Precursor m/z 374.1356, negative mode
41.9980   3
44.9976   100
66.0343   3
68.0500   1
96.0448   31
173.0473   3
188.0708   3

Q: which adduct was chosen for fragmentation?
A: [M+HCOO]-
Q: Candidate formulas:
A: C17H19N3O4 (-0.5 ppm), C14H23ClF3NO2 (+1.4 ppm), C17H25ClFNS (-1.9 ppm); 24 CHNOPSFCl formulas within 5 ppm
Q: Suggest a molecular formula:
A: C17H19N3O4
Q: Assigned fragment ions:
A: 188.0708 C11H10NO2-; 96.0448 C5H6NO-
Q: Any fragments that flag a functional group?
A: 41.9980 = cyanate
Q: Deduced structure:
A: COc1cccc(N2CC(NC(=O)NCc3ccco3)CC2=O)c1
Q: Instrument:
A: Orbitrap ID-X
Q: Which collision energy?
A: NCE 60
